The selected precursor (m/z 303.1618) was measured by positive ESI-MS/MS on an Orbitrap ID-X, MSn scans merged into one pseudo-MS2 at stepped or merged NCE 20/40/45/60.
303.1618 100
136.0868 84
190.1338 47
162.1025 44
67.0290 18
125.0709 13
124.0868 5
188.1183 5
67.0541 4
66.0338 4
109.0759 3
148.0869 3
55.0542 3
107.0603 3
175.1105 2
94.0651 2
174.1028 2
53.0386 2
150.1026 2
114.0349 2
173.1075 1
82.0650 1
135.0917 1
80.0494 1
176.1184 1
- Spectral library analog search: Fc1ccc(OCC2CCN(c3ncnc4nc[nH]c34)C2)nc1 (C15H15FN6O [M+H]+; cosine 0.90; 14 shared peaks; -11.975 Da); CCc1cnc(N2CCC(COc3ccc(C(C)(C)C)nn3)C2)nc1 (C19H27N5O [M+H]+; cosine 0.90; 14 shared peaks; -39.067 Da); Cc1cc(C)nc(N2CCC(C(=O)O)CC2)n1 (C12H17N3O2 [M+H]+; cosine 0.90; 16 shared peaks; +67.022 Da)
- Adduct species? [M+H]+
- Possible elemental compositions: C16H19FN4O (+0.8 ppm), C12H24F2O6 (+1.4 ppm), C18H23ClN2 (-1.5 ppm), C15H26O4S (-2.2 ppm), C16H27FS2 (+2.3 ppm); 10 CHNOPSFCl formulas within 5 ppm
- Proposed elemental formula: C16H19FN4O
- Calculated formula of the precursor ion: C16H20FN4O+
- Substructure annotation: pyridine; pyrrolidine; pyrimidine; aryl fluoride
- SMILES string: Cc1cc(C)nc(N2CCC(COc3ccc(F)cn3)C2)n1
